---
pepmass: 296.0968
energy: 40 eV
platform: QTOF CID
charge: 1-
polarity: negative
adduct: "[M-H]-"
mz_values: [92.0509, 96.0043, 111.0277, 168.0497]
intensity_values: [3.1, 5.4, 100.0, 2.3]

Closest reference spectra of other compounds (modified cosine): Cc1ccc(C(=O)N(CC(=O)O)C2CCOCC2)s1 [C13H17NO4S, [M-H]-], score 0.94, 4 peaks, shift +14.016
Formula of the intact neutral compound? C14H19NO4S
Assign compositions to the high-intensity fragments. 111.0277 C6H7S-, 96.0043 C5H4S-, 92.0509 C6H6N-
Q: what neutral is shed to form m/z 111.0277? C8H11NO4
Best-matching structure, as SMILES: CCc1ccc(C(=O)N(CC(=O)O)C2CCOCC2)s1
